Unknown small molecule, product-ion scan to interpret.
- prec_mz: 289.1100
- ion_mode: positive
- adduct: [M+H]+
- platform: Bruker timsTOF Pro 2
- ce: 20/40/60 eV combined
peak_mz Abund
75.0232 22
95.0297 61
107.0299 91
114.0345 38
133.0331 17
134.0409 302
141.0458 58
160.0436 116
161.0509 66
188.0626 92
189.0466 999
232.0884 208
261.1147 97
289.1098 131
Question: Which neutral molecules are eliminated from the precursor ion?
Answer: CO (carbon monoxide) to 261.1147
Question: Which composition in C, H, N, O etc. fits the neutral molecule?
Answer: C14H13FN4O2
Question: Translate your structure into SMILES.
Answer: O=C1CN(C(=O)c2ccn(-c3ccc(F)cc3)n2)CCN1
